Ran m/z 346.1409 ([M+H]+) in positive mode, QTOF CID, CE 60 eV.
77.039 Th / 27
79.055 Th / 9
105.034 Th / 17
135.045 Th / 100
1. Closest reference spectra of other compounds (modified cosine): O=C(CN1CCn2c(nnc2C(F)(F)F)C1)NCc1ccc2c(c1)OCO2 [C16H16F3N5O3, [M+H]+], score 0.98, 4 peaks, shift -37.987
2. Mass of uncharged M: 345.1325
3. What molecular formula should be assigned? C17H19N3O5
4. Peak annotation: 135.045 C8H7O2+, 105.034 C7H5O+, 79.055 C6H7+, 77.039 C6H5+
5. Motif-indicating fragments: 135.045 = methylenedioxybenzyl or methoxybenzoyl; 77.039 = phenyl
6. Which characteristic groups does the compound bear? ester, amide, methoxy, benzene ring, pyrazole
7. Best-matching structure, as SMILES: COC(=O)c1c(C)nn(CC(=O)NCc2ccc3c(c2)OCO3)c1C
